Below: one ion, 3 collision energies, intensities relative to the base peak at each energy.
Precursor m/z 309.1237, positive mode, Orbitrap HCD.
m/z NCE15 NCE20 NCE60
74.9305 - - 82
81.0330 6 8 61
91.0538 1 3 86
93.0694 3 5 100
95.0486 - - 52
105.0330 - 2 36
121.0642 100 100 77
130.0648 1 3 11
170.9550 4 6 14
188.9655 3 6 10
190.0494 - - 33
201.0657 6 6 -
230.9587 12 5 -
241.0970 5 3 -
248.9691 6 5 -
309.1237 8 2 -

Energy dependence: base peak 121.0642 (C8H9O+) at low CE -> 93.0694 (C7H9+) at high CE.
adduct	[M+H-H2O]+
fragments	130.0648 C9H8N+, 121.0642 C8H9O+, 105.0330 C7H5O+, 95.0486 C6H7O+, 93.0694 C7H9+, 91.0538 C7H7+, 81.0330 C5H5O+
formula	C18H18N2O4
smiles	CC(O)(CNC(=O)c1cc(-c2ccccc2)on1)Cc1ccco1
